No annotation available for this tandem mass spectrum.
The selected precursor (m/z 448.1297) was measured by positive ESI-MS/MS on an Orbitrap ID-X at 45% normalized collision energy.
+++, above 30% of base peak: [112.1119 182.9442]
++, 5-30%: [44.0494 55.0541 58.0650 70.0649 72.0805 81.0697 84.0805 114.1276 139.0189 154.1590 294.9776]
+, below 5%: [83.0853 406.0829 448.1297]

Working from [M+H]+: M = 448.1297 - 1.0073 = 447.1224 Da.
Allowing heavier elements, C23H27BrFNO2 fits at +3.4 ppm (RDBE 10).
So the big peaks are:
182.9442 C7H4BrO+, loss of C16H24FNO
139.0189 C7H4FO2+, loss of C16H24BrN
112.1119 C7H14N+, loss of C16H14BrFO2
84.0805 C5H10N+, loss of C18H18BrFO2
81.0697 C6H9+, loss of C17H19BrFNO2
70.0649 C4H8N+, loss of C19H20BrFO2
58.0650 C3H8N+, loss of C20H20BrFO2
55.0541 C4H7+, loss of C19H21BrFNO2
44.0494 C2H6N+, loss of C21H22BrFO2
Structural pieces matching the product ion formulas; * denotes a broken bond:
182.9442 *C(=O)c1ccc(Br)cc1
139.0189 *Oc1ccc(C(*)=O)c(F)c1
112.1119 *CCCN(C)CC=C
84.0805 *CN(C)CC=C
We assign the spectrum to Ro 48-8071, formula C23H27BrFNO2, SMILES C=CCN(C)CCCCCCOc1ccc(C(=O)c2ccc(Br)cc2)c(F)c1.
